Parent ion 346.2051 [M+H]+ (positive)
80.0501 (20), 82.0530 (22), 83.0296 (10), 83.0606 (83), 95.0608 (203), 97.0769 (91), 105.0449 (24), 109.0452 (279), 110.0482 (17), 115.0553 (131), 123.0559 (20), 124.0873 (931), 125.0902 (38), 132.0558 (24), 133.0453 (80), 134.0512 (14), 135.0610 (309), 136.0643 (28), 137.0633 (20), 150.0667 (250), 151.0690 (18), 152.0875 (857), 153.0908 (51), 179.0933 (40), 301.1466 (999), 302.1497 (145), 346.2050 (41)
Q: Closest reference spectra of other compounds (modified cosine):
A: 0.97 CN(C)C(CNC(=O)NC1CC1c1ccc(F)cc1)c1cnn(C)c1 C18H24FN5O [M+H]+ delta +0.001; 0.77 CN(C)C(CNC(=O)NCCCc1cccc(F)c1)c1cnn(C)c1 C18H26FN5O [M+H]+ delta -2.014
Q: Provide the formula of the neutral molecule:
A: C18H24FN5O
Q: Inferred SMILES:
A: CN(C)C(CNC(=O)NC1CC1c1cccc(F)c1)c1cnn(C)c1
Q: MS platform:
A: Bruker timsTOF Pro 2
Q: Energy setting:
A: stepped 20/40/60 eV
Q: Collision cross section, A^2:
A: 185.8
